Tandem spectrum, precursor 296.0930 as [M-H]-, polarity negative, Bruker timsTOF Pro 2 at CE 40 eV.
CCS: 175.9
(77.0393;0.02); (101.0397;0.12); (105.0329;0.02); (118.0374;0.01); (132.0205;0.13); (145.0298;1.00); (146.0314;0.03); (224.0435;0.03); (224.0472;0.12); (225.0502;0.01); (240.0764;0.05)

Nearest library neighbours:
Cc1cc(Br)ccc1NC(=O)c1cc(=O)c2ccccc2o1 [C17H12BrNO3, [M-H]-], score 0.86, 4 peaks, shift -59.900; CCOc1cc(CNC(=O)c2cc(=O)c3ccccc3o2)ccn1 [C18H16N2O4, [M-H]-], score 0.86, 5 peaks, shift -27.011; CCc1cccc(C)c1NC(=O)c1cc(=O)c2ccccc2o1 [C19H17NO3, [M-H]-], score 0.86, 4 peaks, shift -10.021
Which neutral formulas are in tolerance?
C17H15NO4 (+0.6 ppm), C15H20FNS2 (-6.2 ppm), C7H14ClF2N9 (-8.7 ppm); 37 CHNOPSFCl formulas within 10 ppm
Which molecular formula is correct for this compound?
C17H15NO4
Which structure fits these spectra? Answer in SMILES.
Cc1ccc(C(C)NC(=O)c2cc(=O)c3ccccc3o2)o1
